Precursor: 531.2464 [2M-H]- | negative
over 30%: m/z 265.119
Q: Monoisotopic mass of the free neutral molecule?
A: 266.1267
Q: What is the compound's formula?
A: C13H18N2O4
Q: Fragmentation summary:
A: 265.119 C13H17N2O4-
Q: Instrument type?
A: Bruker timsTOF Pro 2
Q: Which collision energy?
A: 20 eV
Q: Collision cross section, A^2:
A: 235.1
